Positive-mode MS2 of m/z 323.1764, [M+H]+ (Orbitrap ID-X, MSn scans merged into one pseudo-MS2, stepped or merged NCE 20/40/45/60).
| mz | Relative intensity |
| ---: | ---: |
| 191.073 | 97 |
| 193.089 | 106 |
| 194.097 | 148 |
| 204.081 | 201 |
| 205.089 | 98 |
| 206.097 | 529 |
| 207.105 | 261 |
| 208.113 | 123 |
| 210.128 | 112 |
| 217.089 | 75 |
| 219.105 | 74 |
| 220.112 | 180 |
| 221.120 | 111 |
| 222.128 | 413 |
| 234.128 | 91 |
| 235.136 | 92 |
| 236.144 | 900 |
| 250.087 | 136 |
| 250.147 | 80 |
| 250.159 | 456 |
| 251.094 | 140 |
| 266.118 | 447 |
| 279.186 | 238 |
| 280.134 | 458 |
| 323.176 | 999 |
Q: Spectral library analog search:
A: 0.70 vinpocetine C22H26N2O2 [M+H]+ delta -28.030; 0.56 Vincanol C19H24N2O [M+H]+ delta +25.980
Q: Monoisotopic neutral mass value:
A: 322.1681
Q: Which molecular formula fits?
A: C20H22N2O2
Q: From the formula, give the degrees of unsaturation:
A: 11
Q: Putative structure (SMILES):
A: CCC12C=C(C(=O)O)n3c4c(c5ccccc53)CCN(CCC1)C42
Q: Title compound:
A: Apovincaminic acid
